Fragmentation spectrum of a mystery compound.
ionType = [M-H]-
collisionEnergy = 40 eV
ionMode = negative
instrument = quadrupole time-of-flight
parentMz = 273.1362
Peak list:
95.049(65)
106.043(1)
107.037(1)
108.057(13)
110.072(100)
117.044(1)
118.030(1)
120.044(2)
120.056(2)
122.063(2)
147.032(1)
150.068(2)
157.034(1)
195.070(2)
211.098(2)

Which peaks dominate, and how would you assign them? 110.072 C5H8N3-, 108.057 C5H6N3-, 95.049 C6H7O-
Determine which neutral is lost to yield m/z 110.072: C9H9NO2
Formula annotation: C14H18N4O2
Hydrogen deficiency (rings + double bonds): 8
SMILES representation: COc1ccccc1NCC(=O)Nc1cc(C)nn1C
Any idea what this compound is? N-(1,3-dimethyl-1H-pyrazol-5-yl)-2-[(2-methoxyphenyl)amino]acetamide
